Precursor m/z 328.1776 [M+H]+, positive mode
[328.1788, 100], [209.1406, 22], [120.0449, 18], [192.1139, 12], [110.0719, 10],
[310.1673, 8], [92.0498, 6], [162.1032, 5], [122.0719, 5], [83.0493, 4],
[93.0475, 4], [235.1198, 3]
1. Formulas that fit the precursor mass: C17H21N5O2 (+2.4 ppm), C11H23F2N5O4 (-4.5 ppm), C12H27FN3O4P (-6.1 ppm), C16H25NO6 (+6.5 ppm); 31 CHNOPSFCl formulas within 10 ppm
2. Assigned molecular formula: C17H21N5O2
3. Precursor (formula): C17H22N5O2+
4. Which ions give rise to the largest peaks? 310.1673 C17H20N5O+; 209.1406 C10H17N4O+; 192.1139 C10H14N3O+; 162.1032 C9H12N3+; 122.0719 C6H8N3+; 120.0449 C7H6NO+; 110.0719 C5H8N3+; 92.0498 C6H6N+
5. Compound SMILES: Cc1nccc(NC2COCCC2NC(=O)Cc2cccnc2)n1
6. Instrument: Bruker timsTOF Pro 2
7. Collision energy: stepped 20/40/60 eV
8. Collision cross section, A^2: 174.1
